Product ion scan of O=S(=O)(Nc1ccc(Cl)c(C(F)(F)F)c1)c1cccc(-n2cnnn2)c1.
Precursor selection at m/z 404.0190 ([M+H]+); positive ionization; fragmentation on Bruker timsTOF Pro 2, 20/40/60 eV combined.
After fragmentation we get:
peaks = {91.042: 115, 117.045: 340, 118.053: 999, 119.060: 790, 132.018: 205, 147.989: 131, 166.988: 189, 173.992: (131, "C7H3ClF2N+"), 193.998: (608, "C7H4ClF3N+"), 340.997: 103, 404.019: (291, "C14H10ClF3N5O2S+")}
CCS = 180.0
